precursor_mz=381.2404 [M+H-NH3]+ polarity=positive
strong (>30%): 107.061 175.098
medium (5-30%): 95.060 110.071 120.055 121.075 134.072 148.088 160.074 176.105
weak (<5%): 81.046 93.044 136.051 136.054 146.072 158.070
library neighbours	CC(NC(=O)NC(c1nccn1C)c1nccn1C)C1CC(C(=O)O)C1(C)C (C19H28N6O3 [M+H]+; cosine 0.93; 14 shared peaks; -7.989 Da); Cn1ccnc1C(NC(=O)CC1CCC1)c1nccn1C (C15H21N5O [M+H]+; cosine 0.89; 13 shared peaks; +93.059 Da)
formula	C21H31N7O
fragments	176.105 C11H14NO+; 175.098 C9H11N4+; 120.055 C6H6N3+
groups	primary amine, urea, imidazole
smiles	Cn1ccnc1C(NC(=O)NCC1(N)C2CC3CC(C2)CC1C3)c1nccn1C
instrument	Bruker timsTOF Pro 2
collision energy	60 eV
ccs	193.8
